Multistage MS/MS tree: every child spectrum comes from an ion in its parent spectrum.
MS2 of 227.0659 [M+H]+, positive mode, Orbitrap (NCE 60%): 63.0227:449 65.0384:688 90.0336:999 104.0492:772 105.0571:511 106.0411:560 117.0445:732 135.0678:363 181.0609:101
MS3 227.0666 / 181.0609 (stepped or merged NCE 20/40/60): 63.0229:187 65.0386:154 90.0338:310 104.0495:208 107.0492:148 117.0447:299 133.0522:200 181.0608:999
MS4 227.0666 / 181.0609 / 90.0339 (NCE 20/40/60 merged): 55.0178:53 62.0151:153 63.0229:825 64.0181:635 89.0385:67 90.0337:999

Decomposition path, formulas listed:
C9H11N2O5+, minus CH2O2 gives C8H9N2O3+, minus C2H5NO3 gives C6H4N+
Formula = C9H10N2O5
Class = Organic acids and derivatives > Carboxylic acids and derivatives > Amino acids, peptides, and analogues
Name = 3-Nitro-L-tyrosine
Smiles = C(=O)(O)C(N)Cc1ccc(O)c([N+](=O)[O-])c1
